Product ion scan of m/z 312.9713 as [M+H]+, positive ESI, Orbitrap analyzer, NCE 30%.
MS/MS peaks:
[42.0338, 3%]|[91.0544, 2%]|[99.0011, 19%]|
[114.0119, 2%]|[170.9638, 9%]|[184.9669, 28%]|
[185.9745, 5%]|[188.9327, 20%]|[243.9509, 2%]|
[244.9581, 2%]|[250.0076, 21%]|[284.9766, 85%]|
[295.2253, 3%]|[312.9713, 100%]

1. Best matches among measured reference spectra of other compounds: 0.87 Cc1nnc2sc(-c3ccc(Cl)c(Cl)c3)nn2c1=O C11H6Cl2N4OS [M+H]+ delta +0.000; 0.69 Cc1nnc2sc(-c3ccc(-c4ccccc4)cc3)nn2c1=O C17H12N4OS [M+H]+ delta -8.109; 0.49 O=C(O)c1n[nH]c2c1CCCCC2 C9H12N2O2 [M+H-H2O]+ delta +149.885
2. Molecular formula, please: C11H6Cl2N4OS
3. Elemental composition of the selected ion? C11H7Cl2N4OS+
4. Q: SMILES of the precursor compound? Cc1nnc2sc(-c3ccc(Cl)cc3Cl)nn2c1=O
